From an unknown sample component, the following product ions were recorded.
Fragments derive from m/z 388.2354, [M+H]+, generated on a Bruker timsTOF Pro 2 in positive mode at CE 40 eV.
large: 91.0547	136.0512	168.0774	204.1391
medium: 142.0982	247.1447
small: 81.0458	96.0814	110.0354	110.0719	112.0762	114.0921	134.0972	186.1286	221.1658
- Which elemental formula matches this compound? C20H29N5O3
- Report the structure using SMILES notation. COCCn1ccc(NC(=O)NC2CN(Cc3ccccc3)CCC2CO)n1
- What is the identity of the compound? 1-[1-benzyl-4-(hydroxymethyl)piperidin-3-yl]-3-[1-(2-methoxyethyl)-1H-pyrazol-3-yl]urea
